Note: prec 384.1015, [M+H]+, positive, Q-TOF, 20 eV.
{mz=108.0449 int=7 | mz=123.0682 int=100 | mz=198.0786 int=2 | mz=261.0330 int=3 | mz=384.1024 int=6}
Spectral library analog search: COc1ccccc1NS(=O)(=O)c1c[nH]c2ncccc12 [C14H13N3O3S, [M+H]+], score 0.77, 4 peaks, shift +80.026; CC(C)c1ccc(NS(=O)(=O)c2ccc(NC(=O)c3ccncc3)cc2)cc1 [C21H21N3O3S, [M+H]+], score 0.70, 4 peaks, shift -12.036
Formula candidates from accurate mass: C19H17N3O4S (+0.6 ppm), C11H17Cl2F2N9 (-2.6 ppm), C12H22N3O7PS (+6.8 ppm), C22H19ClFNS (+8.2 ppm); 143 CHNOPSFCl formulas within 10 ppm
So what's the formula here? C19H17N3O4S
Best-matching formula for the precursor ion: C19H18N3O4S+
Peak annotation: 123.0682 C7H9NO+, 108.0449 C6H6NO+
What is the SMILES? COc1ccccc1NS(=O)(=O)c1ccc(NC(=O)c2ccncc2)cc1
